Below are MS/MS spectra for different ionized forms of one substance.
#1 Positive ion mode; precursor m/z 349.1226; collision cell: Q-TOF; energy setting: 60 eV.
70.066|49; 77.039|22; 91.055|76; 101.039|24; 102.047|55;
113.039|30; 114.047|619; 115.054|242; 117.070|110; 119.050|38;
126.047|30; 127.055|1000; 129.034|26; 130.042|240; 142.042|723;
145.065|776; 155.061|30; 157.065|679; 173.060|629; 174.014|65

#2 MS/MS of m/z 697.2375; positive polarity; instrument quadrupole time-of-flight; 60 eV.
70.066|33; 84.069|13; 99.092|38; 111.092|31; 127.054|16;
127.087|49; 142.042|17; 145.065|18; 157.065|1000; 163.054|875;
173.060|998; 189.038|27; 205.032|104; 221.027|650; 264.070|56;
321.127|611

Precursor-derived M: 348.1153 from 349.1226 as [M+H]+, 348.1151 from 697.2375 as [2M+H]+.
FORMULA	C17H20N2O4S
FRAGMENTS	from the [2M+H]+ precursor, 264.070 C13H14NO3S+, 221.027 C11H9O3S+, 205.032 C11H9O2S+, 157.065 C11H9O+, 127.087 C6H11N2O+
SMILES	CCC1C(=O)NCCN1S(=O)(=O)c1ccc(OC)c2ccccc12
